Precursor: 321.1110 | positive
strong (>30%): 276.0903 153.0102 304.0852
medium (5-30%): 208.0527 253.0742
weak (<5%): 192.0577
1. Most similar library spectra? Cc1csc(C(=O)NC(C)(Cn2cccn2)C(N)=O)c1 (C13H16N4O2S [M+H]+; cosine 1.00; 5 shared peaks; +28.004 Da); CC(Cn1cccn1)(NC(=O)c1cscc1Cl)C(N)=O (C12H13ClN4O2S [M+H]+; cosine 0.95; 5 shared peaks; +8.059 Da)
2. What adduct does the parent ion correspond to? [M+H]+
3. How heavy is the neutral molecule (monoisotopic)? 320.1040
4. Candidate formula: C15H17ClN4O2
5. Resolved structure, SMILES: Cc1cc(C(=O)NC(C)(Cn2cccn2)C(N)=O)ccc1Cl
6. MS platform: Orbitrap ID-X
7. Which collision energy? NCE 20%
